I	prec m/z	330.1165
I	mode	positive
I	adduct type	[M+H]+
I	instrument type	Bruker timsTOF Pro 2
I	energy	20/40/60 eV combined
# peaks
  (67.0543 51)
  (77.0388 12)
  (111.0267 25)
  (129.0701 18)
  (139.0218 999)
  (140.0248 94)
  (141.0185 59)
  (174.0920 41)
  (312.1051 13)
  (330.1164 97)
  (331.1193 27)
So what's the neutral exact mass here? 329.1086. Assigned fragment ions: 174.0920 C11H12NO+; 139.0218 C7H7OS+. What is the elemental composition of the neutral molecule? C18H19NO3S. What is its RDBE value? 10. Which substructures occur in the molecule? carboxylic acid, amide, benzene ring, pyrrolidine, thiophene. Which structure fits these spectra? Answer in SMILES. Cc1cc(C(=O)N2CC(C(=O)O)C(c3ccccc3)C2)sc1C.
